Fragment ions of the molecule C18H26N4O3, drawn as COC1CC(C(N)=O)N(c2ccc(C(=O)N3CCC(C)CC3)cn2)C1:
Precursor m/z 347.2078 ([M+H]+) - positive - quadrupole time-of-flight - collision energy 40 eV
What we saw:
mz 98.0968 abund 5 <C6H12N+>; mz 173.0716 abund 23 <C10H9N2O+>; mz 205.0980 abund 3 <C11H13N2O2+>; mz 270.1608 abund 100 <C16H20N3O+>; mz 302.1870 abund 86 <C17H24N3O2+>
